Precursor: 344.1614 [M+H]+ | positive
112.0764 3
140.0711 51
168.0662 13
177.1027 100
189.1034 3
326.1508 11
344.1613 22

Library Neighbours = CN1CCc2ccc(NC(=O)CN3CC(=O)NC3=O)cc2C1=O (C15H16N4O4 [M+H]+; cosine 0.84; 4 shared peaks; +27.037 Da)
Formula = C18H21N3O4
Fragments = 326.1508 C18H20N3O3+, 177.1027 C10H13N2O+, 168.0662 C8H10NO3+, 140.0711 C7H10NO2+
Smiles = CC1C(=O)N(CC(=O)Nc2cccc(N3CCCC3=O)c2)C(=O)C1C
Instrument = Bruker timsTOF Pro 2
Collision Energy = 20 eV
Ccs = 182.8
